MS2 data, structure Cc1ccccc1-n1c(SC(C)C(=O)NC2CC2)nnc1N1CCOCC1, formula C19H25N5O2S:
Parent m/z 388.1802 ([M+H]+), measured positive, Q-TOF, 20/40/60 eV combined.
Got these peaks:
84.0811:2 (C5H10N+)
113.0713:4
114.0556:28
131.0696:4
154.0980:3
182.0933:43
203.1184:4
214.1109:11 (C8H16N5S+)
219.0714:4 (C10H11N4S+)
245.1407:3 (C13H17N4O+)
275.0972:6 (C13H15N4OS+)
276.1045:3
277.1129:12 (C13H17N4OS+)
303.1283:5 (C15H19N4OS+)
331.1239:100 (C16H19N4O2S+)
388.1818:88 (C19H26N5O2S+)
